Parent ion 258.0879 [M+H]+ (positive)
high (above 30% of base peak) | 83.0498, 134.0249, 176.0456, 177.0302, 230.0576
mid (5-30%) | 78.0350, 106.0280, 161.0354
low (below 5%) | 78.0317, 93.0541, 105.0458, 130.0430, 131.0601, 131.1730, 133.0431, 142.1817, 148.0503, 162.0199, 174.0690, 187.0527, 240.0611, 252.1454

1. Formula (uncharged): C13H11N3O3
2. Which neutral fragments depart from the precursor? C2H4 (ethylene) to 230.0576
3. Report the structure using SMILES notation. C1CC(c2nc(-c3ccc4oc(=O)[nH]c4c3)no2)C1
4. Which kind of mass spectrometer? Bruker timsTOF Pro 2
5. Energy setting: 40 eV
6. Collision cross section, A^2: 162.7
